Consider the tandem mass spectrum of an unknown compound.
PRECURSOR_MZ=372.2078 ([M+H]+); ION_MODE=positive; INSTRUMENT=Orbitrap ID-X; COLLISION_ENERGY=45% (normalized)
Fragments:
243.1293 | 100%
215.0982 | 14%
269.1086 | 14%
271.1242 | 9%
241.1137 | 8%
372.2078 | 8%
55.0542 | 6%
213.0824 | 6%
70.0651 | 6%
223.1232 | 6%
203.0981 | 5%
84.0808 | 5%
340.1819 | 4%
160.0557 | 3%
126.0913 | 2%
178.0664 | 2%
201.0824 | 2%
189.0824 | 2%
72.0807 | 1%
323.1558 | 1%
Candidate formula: C21H26FN3O2. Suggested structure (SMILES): COCc1cc(N2CCCC(C(=O)NCC3CC3)C2)c2cc(F)ccc2n1.
